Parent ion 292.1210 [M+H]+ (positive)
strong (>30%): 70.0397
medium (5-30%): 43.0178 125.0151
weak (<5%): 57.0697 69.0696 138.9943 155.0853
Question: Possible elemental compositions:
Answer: C15H18ClN3O (-0.4 ppm), C13H14FN5O2 (+2.0 ppm), C8H15ClFN9 (+4.9 ppm); 13 CHNOPSFCl formulas within 5 ppm
Question: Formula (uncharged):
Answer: C15H18ClN3O
Question: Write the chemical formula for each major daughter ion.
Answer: 125.0151 C7H6Cl+, 70.0397 C2H4N3+
Question: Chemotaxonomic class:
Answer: Phenylpropanoids and polyketides / Cinnamyl alcohols
Question: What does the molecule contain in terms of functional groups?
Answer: alcohol, benzene ring, aryl chloride
Question: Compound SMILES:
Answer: n1(C(=Cc2ccc(Cl)cc2)C(O)C(C)(C)C)cncn1
Question: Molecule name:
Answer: Uniconazole
Question: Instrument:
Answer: Orbitrap ID-X
Question: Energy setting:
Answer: 60% (normalized)
